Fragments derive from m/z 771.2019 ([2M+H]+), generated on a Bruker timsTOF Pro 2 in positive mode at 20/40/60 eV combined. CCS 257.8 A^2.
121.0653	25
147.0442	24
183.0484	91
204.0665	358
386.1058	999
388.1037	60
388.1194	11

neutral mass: 385.0984
formula: C20H19NO5S
groups: amide; sulfone; benzene ring
smiles: CC(c1ccc(S(C)(=O)=O)cc1)N(C)C(=O)c1cc(=O)c2ccccc2o1
name: N-[1-(4-methanesulfonylphenyl)ethyl]-N-methyl-4-oxo-4H-chromene-2-carboxamide
